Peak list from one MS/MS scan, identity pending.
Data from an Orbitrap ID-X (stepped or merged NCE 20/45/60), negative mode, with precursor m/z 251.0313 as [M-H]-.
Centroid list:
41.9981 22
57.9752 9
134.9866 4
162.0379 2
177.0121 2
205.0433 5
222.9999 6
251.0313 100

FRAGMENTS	222.9999 C9H7N2OS2-; 205.0433 C10H9N2OS-; 41.9981 CNO-
NEUTRAL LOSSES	C2H4 (ethylene) to 222.9999
DIAGNOSTIC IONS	41.9981 = cyanate
FORMULA	C11H12N2OS2
RDBE	7
GROUPS	thioether; thiophene; pyrimidine
SMILES	CSc1nc2sc3c(c2c(=O)[nH]1)CCCC3
